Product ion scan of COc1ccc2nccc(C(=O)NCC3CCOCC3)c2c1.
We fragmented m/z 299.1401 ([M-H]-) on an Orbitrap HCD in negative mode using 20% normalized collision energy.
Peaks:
<299.139, 100>,<158.060, 23>,<128.050, 14>,<130.066, 4>,<144.045, 4>
